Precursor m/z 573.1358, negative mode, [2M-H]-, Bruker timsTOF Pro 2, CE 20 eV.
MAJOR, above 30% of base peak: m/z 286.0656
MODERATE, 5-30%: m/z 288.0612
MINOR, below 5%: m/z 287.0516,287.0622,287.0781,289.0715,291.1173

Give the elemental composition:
C13H15ClFNO3
